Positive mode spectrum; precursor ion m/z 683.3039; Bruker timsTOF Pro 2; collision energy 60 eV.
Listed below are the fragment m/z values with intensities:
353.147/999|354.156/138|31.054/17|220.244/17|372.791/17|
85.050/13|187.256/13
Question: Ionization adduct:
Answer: [2M+Na]+
Question: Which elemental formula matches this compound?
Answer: C18H22N2O4
Question: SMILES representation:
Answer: CCN(CCC(=O)OC)C(=O)c1cc2cc(OC)ccc2nc1C
